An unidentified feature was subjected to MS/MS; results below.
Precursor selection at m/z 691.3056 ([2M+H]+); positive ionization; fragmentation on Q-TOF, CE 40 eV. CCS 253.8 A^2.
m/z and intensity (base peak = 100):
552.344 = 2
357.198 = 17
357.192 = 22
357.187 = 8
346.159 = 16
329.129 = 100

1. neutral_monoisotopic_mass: 345.1489
2. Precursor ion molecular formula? C36H41F2N6O6+
3. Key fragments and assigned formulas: 329.129 C18H18FN2O3+
4. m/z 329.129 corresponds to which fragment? C18H18FN2O3+
5. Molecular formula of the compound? C18H20FN3O3
6. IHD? 10
7. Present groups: amide; nitrile; benzene ring; piperidine; aryl fluoride
8. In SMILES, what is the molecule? N#Cc1c(F)cccc1C(=O)N1CCC(C2OCCC2C(N)=O)CC1
